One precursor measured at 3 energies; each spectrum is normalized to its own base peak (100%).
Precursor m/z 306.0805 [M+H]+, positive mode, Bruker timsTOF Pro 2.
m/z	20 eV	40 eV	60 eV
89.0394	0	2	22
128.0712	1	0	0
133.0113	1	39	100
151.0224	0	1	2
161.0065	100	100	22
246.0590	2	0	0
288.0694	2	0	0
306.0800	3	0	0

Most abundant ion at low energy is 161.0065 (C9H5OS+); at high energy it is 133.0113 (C8H5S+).
Q: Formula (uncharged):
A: C15H15NO4S
Q: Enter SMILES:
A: O=C(O)CC1COCCN1C(=O)c1ccc2sccc2c1
